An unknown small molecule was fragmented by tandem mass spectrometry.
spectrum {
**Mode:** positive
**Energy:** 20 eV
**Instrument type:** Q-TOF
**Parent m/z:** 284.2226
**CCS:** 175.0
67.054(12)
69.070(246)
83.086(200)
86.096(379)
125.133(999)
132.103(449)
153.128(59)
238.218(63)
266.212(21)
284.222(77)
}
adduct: [M+H]+
neutral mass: 283.2147
precursor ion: C16H30NO3+
fragments: 132.103 C6H14NO2+; 125.133 C9H17+; 86.096 C5H12N+; 83.086 C6H11+; 69.070 C5H9+
diagnostic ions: 86.096 = leucine/isoleucine immonium
formula: C16H29NO3
rdbe: 3
groups: carboxylic acid; amide
smiles: CC(C)CC(NC(=O)C1CCC(C(C)C)CC1)C(=O)O
